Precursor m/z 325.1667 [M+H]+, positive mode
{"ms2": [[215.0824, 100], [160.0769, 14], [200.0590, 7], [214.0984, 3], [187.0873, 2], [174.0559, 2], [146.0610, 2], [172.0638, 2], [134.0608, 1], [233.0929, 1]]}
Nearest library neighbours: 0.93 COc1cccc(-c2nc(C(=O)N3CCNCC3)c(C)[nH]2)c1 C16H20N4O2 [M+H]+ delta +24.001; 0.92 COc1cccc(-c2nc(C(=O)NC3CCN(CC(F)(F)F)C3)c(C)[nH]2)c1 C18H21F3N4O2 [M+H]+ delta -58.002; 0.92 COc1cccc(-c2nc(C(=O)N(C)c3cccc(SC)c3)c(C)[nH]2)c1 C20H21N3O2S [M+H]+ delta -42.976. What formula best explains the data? C18H20N4O2. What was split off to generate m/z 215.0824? C6H10N2. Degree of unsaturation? 11. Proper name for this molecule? N-(3-cyanocyclopentyl)-2-(3-methoxyphenyl)-5-methyl-1H-imidazole-4-carboxamide. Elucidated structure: C(=O)(NC1CCC(C#N)C1)c1nc(-c2cccc(OC)c2)[nH]c1C. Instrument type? Bruker timsTOF Pro 2. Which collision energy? 40 eV. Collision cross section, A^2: 181.0.
